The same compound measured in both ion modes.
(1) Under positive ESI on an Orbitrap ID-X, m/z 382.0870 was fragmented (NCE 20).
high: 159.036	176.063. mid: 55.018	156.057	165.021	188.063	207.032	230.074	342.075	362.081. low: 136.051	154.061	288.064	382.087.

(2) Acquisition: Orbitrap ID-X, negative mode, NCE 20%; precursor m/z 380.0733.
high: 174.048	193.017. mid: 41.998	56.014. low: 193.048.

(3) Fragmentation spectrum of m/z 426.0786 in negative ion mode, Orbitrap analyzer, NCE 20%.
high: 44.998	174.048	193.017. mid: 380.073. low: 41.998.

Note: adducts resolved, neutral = 381.0797 from 382.0870 as [M+H]+; 381.0806 from 380.0733 as [M-H]-; 381.0804 from 426.0786 as [M+HCOO]-.
Formula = C16H14ClF2N5O2
Fragments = from the [M+HCOO]- precursor, 380.073 C16H13ClF2N5O2-
Smiles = O=C(NCCc1nc(-c2ccc(Cl)cc2)no1)c1cn(C)nc1C(F)F
